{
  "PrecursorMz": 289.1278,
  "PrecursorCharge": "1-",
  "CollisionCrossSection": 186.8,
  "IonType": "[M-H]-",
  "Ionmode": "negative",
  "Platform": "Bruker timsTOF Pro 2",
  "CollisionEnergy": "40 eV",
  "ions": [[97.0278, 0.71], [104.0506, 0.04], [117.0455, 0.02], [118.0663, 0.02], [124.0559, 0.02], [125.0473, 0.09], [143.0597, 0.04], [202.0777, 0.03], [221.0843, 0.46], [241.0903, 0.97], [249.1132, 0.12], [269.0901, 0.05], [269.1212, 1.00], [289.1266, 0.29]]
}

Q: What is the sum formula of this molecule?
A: C12H17F3N4O
Q: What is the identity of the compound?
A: 5-{[9-(trifluoromethyl)-6-azaspiro[3.5]nonan-6-yl]methyl}-2,3-dihydro-1H-1,2,4-triazol-3-one
Q: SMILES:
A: O=c1nc(CN2CCC(C(F)(F)F)C3(CCC3)C2)[nH][nH]1
